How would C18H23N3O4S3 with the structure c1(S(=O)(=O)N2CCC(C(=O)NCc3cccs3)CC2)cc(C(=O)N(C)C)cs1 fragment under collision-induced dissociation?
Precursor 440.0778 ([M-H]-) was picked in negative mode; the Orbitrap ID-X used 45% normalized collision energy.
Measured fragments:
M/Z | relative abundance % | Ion
233.005 | 100 | 
154.032 | 61 | 
77.965 | 13 | NO2S-
217.994 | 7 | 
198.022 | 3 | 
